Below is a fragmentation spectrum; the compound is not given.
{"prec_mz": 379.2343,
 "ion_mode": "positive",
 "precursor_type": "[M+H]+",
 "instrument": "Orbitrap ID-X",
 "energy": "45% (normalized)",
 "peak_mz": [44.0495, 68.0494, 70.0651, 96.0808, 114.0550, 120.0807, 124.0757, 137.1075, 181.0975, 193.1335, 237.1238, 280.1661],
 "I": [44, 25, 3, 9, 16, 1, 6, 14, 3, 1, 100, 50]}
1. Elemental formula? C19H30N4O4
2. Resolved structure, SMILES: CCC(=O)N1CC2OC(=O)N(C3CCN(CC(=O)N(C)C4CC4)CC3)C2C1
